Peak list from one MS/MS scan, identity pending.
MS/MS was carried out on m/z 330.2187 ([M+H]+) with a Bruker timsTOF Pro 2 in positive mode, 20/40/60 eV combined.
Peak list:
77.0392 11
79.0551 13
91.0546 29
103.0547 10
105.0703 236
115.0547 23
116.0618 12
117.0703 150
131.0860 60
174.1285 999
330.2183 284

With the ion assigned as [M+H]+, the free molecule has mass 330.2187 - 1.0073 = 329.2114.
Elemental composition C19H27N3O2 (+3.3 ppm, RDBE 8), picked from 19 formulas within 10 ppm.
Key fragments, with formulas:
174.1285 C12H16N+, loss of C7H12N2O2
131.0860 C10H11+, loss of C9H17N3O2
117.0703 C9H9+, loss of C10H19N3O2
105.0703 C8H9+, loss of C11H19N3O2
ID: CC(C(=O)N1CCCC(C(N)=O)C1)N1CCCc2ccccc2C1  FORMULA: C19H27N3O2
